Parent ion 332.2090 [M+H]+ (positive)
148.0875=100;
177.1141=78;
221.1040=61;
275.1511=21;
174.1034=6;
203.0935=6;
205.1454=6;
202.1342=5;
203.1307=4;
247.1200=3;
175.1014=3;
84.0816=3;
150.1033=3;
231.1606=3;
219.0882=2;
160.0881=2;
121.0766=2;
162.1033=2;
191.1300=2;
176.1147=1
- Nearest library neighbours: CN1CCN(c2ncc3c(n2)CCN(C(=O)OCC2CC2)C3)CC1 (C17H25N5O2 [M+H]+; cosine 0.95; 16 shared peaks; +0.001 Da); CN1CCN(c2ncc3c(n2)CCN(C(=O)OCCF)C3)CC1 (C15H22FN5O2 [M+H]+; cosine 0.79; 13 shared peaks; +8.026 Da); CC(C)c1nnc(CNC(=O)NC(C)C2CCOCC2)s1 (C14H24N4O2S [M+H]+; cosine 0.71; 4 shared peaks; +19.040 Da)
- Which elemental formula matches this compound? C17H25N5O2
- Identify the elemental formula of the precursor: C17H26N5O2+
- Please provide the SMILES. CN1CCN(c2ncc3c(n2)CCN(C(=O)OC2CCC2)C3)CC1
- MS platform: Bruker timsTOF Pro 2
- Energy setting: 40 eV
- Collision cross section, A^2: 194.0
